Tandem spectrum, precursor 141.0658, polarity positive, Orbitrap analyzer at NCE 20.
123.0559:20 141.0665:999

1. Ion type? [M+H]+
2. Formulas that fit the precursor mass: C6H8N2O2 (-0.4 ppm)
3. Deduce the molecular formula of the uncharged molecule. C6H8N2O2
4. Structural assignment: CCc1ncc(C(=O)O)[nH]1
